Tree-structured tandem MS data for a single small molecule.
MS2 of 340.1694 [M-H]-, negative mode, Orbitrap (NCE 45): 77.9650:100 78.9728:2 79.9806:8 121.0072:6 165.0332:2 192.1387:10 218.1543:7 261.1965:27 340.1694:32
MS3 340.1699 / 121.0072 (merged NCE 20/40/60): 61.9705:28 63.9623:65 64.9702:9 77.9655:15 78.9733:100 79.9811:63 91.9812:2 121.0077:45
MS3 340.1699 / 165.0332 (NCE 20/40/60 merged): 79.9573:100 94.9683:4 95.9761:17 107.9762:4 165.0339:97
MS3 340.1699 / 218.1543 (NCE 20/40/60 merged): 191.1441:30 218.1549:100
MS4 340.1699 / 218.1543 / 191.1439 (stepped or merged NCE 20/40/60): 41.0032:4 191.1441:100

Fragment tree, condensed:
C16H26N3O3S-, minus C14H21NO gives C2H5N2O2S-
C16H26N3O3S-, minus C2H6N2O2S gives C14H20NO-, minus CHN gives C13H19O-
{"formula": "C16H27N3O3S", "smiles": "CC12CC3CC(C1)CC(C(=O)N1CCN(S(N)(=O)=O)CC1)(C3)C2"}
